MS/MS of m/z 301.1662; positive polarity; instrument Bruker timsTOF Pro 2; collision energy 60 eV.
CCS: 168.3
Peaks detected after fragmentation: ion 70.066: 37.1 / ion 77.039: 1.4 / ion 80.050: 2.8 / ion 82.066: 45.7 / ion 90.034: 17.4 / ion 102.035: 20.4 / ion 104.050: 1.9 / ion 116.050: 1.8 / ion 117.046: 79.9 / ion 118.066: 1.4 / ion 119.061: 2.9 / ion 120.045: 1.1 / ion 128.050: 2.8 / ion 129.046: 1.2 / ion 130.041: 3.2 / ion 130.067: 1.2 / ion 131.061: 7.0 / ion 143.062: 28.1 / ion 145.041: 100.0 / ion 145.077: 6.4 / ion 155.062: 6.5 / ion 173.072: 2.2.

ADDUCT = [M+H]+
FORMULA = C16H20N4O2
SMILES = CNC(=O)C1CCCN1CCC(=O)Nc1ccccc1C#N
